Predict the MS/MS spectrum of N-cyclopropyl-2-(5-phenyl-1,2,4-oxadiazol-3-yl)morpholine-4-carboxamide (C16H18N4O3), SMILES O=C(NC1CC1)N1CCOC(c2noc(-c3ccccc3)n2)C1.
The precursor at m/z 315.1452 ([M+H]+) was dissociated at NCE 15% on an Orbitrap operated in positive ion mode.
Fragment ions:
peakList:
  86.060: 3  # C4H8NO+
  105.033: 67
  232.108: 72  # C12H14N3O2+
  258.087: 100  # C13H12N3O3+
  272.139: 5
  315.145: 11  # C16H19N4O3+
